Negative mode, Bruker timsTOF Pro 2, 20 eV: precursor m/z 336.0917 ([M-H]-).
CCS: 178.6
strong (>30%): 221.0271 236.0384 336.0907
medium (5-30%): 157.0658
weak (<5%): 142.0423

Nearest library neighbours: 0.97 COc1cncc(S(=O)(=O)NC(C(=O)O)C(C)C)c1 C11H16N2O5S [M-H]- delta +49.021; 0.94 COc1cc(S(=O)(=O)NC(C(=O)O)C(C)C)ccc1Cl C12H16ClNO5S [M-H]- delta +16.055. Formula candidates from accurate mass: C16H19NO5S (+1.7 ppm), C10H22Cl2FN3O4 (+5.4 ppm), C12H10F3N9 (-6.4 ppm), C15H22Cl2FNO2 (-6.5 ppm); 76 CHNOPSFCl formulas within 10 ppm. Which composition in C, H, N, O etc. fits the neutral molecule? C16H19NO5S. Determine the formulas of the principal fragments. 236.0384 C11H10NO3S-; 221.0271 C11H9O3S-; 157.0658 C11H9O-. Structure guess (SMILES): COc1ccc(S(=O)(=O)NC(C(=O)O)C(C)C)c2ccccc12.
